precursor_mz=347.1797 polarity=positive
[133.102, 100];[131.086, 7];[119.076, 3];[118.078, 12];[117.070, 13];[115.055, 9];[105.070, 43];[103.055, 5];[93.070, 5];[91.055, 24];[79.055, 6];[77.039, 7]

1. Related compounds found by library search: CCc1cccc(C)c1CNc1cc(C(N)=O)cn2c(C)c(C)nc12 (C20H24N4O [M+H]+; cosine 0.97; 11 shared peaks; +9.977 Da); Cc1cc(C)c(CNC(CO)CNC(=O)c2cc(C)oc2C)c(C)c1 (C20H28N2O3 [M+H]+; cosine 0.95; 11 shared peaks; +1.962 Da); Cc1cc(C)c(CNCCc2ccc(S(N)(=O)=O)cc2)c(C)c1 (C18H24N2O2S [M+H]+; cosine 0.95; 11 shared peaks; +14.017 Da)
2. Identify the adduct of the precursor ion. [M+H]+
3. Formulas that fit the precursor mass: C15H29ClF2O4 (+0.5 ppm), C11H28ClFN6OS (+1.8 ppm), C19H26N2O2S (+2.7 ppm), C21H27ClO2 (+7.1 ppm), C11H25ClF2N6O2 (+8.3 ppm); 55 CHNOPSFCl formulas within 10 ppm
4. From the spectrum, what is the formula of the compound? C19H26N2O2S
5. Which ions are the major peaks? 133.102 C10H13+; 118.078 C9H10+; 117.070 C9H9+; 105.070 C8H9+; 91.055 C7H7+
6. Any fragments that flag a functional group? 91.055 = benzyl/tropylium; 77.039 = phenyl
7. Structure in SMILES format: Cc1cc(C)c(CNC(C)c2cccc(NS(C)(=O)=O)c2)cc1C
8. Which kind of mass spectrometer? Bruker timsTOF Pro 2
9. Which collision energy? 60 eV
10. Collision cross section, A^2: 187.8
